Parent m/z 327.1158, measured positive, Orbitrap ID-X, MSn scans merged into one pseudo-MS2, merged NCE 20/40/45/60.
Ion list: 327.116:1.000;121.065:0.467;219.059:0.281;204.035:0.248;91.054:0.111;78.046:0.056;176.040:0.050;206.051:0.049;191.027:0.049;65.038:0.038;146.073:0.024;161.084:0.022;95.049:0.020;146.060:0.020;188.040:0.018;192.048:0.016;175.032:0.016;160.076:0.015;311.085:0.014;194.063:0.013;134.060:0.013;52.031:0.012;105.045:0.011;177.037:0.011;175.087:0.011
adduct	[M+H]+
neutral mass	326.1089
fragments	219.059 C11H11N2OS+; 206.051 C10H10N2OS+; 204.035 C10H8N2OS+; 191.027 C9H7N2OS+; 176.040 C9H8N2S+; 121.065 C8H9O+; 91.054 C7H7+; 78.046 C6H6+
formula	C18H18N2O2S
rdbe	11
smiles	c1(Nc2ccc(OC)cc2)nc(Cc2cccc(OC)c2)cs1
